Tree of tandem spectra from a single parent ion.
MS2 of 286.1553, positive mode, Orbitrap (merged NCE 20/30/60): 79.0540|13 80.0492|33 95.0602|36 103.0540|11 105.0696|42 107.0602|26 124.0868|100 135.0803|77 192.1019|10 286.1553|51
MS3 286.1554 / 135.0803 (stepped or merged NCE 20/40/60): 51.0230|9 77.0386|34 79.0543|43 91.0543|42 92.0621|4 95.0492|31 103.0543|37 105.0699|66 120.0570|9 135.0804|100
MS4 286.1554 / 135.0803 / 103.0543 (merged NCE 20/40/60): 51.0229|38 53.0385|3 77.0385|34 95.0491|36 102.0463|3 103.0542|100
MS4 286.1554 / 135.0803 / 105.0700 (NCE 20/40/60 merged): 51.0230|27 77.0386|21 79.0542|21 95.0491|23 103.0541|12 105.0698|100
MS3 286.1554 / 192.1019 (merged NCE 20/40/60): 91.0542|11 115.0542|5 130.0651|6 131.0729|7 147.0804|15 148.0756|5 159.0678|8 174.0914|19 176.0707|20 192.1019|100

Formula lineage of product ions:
C16H20N3O2+, minus C7H9N3O gives C9H11O+, minus CH4O gives C8H7+
C16H20N3O2+, minus C7H9N3O gives C9H11O+, minus CH2O gives C8H9+
C16H20N3O2+, minus C5H6N2 gives C11H14NO2+
State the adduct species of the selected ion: [M+H]+
Top-ranked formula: C16H19N3O2
Candidate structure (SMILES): COc1cccc(C(C)C(=O)N2CCc3[nH]ncc3C2)c1
Best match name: 2-(3-methoxyphenyl)-1-{1H,4H,5H,6H,7H-pyrazolo[4,3-c]pyridin-5-yl}propan-1-one
